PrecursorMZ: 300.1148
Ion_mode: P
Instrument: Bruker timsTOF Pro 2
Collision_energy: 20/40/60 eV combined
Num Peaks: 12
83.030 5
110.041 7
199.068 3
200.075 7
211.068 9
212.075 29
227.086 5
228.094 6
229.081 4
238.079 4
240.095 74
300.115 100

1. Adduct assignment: [M+H]+
2. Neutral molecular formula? C16H14FN3O2
3. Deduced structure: Fc1ccc2[nH]c(-c3ccc(NC(=O)COC)cc3)nc2c1
